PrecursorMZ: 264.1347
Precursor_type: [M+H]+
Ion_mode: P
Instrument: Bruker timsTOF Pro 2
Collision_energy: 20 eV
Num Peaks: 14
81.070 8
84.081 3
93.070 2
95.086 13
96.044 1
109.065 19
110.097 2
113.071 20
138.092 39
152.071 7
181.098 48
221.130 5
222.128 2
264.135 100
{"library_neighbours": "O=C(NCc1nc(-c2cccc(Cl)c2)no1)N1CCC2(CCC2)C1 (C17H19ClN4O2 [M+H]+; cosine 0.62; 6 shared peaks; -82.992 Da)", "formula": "C13H17N3O3", "precursor_ion": "C13H18N3O3+", "smiles": "Cc1cc(CN2C(=O)CC3(CCCC3)NC2=O)no1"}
